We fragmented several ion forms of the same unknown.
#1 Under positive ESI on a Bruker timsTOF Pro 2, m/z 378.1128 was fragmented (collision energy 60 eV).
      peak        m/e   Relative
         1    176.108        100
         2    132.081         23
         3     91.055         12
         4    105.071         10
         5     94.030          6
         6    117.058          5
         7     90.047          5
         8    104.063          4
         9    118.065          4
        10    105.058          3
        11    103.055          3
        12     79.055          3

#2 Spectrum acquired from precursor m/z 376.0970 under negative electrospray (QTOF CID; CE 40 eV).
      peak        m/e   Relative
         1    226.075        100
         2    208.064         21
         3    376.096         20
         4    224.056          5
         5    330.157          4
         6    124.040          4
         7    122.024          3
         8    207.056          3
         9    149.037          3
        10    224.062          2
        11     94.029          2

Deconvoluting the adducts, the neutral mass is 377.1055 from 378.1128 as [M+H]+, 377.1043 from 376.0970 as [M-H]-.
Formula: C17H19N3O5S
Fragments: from the [M-H]- precursor, 207.056 C13H7N2O-; 124.040 C6H6NO2-; 122.024 C6H4NO2-
Smiles: O1CCN(S(=O)(=O)c2ccc(CNC(=O)c3ncccc3O)cc2)CC1
Name: 3-hydroxy-N-{[4-(morpholine-4-sulfonyl)phenyl]methyl}pyridine-2-carboxamide
